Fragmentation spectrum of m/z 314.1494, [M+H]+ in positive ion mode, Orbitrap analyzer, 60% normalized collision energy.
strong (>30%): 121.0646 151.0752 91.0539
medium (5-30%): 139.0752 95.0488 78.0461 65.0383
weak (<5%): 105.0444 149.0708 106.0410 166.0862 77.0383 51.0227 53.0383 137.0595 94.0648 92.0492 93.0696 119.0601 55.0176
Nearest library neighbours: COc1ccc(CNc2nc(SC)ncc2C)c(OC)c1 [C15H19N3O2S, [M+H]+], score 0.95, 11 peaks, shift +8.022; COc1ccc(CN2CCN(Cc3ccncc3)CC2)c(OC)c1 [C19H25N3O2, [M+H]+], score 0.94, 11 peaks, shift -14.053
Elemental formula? C17H19N3O3
Exercise: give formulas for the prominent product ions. 151.0752 C9H11O2+; 139.0752 C8H11O2+; 121.0646 C8H9O+; 95.0488 C6H7O+; 91.0539 C7H7+
Key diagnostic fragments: 121.0646 = methoxybenzyl; 91.0539 = benzyl/tropylium; 77.0383 = phenyl
Candidate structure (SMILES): COc1ccc(CNC(=O)c2cc(C3CC3)ncn2)c(OC)c1
